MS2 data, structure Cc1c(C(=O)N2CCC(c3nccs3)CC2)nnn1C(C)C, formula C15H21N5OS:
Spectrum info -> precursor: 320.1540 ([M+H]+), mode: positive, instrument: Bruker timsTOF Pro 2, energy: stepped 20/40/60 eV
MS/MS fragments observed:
strong (>30%): 126.0920 320.1546
medium (5-30%): 82.0659 84.0451 108.0814 110.0971 124.0763 152.0534 169.0800 195.0591 233.0751 292.1482
Ion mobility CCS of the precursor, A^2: 174.6
